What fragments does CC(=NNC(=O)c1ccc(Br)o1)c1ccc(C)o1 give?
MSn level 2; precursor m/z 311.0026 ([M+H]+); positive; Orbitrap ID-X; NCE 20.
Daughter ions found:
53.0387, 2.4 "C4H5+"
122.0600, 100.0 "C7H8NO+"
159.9393, 2.6 "C4H3BrNO+"
165.0659, 13.9 "C8H9N2O2+"
172.9234, 49.9 "C5H2BrO2+"
228.9610, 14.6 "C7H6BrN2O2+"
232.9556, 2.5
311.0028, 77.9 "C12H12BrN2O3+"
